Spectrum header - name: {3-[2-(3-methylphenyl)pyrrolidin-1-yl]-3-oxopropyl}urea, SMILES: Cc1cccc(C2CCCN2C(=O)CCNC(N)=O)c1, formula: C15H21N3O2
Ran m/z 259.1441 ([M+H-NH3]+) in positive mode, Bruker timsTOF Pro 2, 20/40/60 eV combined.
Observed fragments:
| m/z | rel. int. |
|---|---|
| 70.0655 | 9 |
| 77.0392 | 8 |
| 79.0544 | 6 |
| 91.0548 | 11 |
| 103.0546 | 7 |
| 105.0706 | 51 |
| 115.0545 | 23 |
| 117.0706 | 16 |
| 127.0528 | 9 |
| 128.0626 | 13 |
| 129.0704 | 18 |
| 130.0783 | 28 |
| 143.0866 | 6 |
| 145.1020 | 100 |
| 162.1286 | 10 |
| 167.0822 | 4 |
| 259.1443 | 27 |
Ion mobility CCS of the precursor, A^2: 160.3
